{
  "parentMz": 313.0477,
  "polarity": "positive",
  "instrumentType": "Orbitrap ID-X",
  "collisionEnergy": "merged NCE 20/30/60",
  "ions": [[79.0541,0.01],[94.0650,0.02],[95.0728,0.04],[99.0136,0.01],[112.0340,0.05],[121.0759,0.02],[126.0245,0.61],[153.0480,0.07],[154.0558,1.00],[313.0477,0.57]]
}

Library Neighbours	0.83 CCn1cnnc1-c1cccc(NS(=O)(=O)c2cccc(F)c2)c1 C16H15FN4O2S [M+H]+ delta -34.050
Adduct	[M+H]+
Candidate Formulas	C13H13FN2O2S2 (+0.6 ppm), C8H6ClFN10O (+1.8 ppm), C14H9N4O3P (-2.6 ppm); 46 CHNOPSFCl formulas within 5 ppm
Formula	C13H13FN2O2S2
Groups	sulfonamide; benzene ring; thiazole; aryl fluoride
Name	4-fluoro-N-(4,5,6,7-tetrahydro-1,3-benzothiazol-2-yl)benzenesulfonamide
Smiles	O=S(=O)(Nc1nc2c(s1)CCCC2)c1ccc(F)cc1
